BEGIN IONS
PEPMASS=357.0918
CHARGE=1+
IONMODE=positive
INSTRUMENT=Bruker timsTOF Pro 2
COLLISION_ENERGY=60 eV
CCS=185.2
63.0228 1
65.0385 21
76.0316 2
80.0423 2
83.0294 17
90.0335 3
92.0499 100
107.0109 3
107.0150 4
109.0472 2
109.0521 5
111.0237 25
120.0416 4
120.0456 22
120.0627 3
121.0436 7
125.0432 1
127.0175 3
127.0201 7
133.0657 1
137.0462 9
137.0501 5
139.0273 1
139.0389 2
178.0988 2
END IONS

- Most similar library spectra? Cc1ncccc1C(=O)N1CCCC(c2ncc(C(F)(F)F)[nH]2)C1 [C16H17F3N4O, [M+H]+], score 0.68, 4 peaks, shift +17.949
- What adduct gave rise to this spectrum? [M+NH4]+
- So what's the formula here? C15H14FNO5S
- Which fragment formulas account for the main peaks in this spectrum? 111.0237 C6H4FO+, 109.0521 C6H7NO+, 92.0499 C6H6N+, 83.0294 C5H4F+
- Annotated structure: C(=O)(O)c1cccc(NS(=O)(=O)c2ccc(F)c(OCC)c2)c1
- Which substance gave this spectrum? 3-(3-ethoxy-4-fluorobenzenesulfonamido)benzoic acid
